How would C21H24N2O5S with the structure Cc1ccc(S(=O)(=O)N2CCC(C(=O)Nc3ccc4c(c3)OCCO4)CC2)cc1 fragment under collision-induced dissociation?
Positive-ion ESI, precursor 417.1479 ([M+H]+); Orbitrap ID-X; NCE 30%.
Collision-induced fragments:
82.0650,5(C5H8N+) 98.0599,3(C5H8NO+) 126.0548,5 140.0819,4 152.0705,12(C8H10NO2+) 155.0161,18(C7H7O2S+) 184.0427,73(C8H10NO2S+) 238.0898,100(C12H16NO2S+) 266.0848,51(C13H16NO3S+) 339.0774,6
